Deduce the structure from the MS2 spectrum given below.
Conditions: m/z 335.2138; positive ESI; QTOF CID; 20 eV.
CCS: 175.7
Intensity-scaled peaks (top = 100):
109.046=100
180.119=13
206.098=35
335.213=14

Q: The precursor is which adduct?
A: [M+H]+
Q: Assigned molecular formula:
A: C19H27FN2O2
Q: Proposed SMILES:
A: CC(NC(=O)N(Cc1ccccc1F)C1CCC1)C1CCOCC1
